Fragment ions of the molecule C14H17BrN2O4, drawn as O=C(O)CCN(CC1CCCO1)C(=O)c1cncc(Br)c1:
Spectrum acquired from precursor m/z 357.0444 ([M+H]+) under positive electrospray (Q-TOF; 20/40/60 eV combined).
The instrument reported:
76.0192 8
85.0651 5
96.0818 7
111.0809 5
112.0763 6
114.0917 9
155.9449 100
156.1022 5
157.9602 3
183.9399 74
185.9552 7
201.9505 6
212.9680 4
254.9777 8
272.9870 6
285.0235 5
297.0246 35
339.0350 12
357.0452 72
Ion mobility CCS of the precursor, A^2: 174.7
